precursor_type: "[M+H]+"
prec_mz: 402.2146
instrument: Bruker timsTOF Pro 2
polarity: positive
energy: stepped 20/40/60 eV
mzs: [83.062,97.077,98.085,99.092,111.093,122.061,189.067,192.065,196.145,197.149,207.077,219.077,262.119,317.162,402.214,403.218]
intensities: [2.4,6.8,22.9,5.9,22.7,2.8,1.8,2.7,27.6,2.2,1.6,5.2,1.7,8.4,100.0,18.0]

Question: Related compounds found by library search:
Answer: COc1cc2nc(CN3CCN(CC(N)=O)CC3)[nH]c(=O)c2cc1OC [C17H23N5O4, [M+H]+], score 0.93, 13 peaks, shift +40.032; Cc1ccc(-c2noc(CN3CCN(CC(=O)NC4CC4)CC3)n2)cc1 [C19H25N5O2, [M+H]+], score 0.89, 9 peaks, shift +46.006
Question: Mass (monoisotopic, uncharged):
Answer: 401.2063
Question: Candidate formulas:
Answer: C20H27N5O4 (+2.5 ppm), C19H38Cl2FNS (-3.2 ppm), C12H28FN7O7 (+9.7 ppm), C19H33Cl2N5 (-9.9 ppm); 75 CHNOPSFCl formulas within 10 ppm
Question: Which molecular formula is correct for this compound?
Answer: C20H27N5O4
Question: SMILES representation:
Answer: c1(OC)cc2nc(CN3CCN(CC(=O)NC4CC4)CC3)[nH]c(=O)c2cc1OC
